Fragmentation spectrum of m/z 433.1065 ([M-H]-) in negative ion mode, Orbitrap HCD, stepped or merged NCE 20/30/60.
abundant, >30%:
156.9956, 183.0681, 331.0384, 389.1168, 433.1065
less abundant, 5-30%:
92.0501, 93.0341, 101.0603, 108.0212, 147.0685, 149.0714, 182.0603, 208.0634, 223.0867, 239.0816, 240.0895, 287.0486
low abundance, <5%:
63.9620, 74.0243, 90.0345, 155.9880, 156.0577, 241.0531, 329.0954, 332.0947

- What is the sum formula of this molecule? C20H22N2O7S
- Exercise: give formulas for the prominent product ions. 389.1168 C19H21N2O5S-; 331.0384 C15H11N2O5S-; 287.0486 C14H11N2O3S-; 156.9956 C6H5O3S-; 101.0603 C5H9O2-
- What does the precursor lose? CO2 (carbon dioxide) to 389.1168
- Diagnostic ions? 74.0243 = glycinate
- How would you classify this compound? Benzenoids > Benzene and substituted derivatives > Benzoic acids and derivatives
- What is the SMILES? N(c1ccccc1C(=O)NCC(=O)O)S(=O)(=O)c1ccc(OC(=O)C(C)(C)C)cc1
- What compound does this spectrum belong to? Sivelestat
